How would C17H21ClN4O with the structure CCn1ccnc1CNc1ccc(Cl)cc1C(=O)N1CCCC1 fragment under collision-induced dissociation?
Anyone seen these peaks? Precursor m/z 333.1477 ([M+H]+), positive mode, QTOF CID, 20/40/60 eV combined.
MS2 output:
intense (>30%):
109.0764
moderate (5-30%):
81.0448 262.0746 333.1482
faint (<5%):
166.0057
Collision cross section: 179.7
